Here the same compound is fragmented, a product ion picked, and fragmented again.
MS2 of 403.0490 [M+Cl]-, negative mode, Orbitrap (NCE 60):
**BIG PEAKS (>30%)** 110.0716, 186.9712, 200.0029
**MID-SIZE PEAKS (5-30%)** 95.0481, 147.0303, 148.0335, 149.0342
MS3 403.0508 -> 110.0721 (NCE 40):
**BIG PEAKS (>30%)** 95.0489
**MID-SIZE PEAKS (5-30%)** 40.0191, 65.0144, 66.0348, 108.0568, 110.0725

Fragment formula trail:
C16H18Cl3N4O2- -(C11H10Cl3NO2)-> C5H8N3-
Identify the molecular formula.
C16H18Cl2N4O2
Proposed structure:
Cc1cc(NC(=O)N2CCOC(c3ccc(Cl)c(Cl)c3)C2)n(C)n1
